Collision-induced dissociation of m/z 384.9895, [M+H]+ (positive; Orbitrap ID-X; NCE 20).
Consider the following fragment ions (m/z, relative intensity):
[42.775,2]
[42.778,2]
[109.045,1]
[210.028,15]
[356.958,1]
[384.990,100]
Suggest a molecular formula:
C15H13ClN2O2S3
SMILES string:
CCSc1nc2ccc(NS(=O)(=O)c3ccccc3Cl)cc2s1
Proposed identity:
2-CHLORO-N-[2-(ETHYLSULFANYL)-1,3-BENZOTHIAZOL-6-YL]BENZENE-1-SULFONAMIDE
